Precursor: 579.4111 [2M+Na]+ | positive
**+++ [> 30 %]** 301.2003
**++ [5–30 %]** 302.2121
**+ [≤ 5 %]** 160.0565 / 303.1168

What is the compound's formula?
C15H26N4O
Parent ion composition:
C30H52N8NaO2+
What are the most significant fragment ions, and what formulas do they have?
301.2003 C15H26N4NaO+
Compute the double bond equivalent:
5
MS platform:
Bruker timsTOF Pro 2
Energy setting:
40 eV
Collision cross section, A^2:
256.0
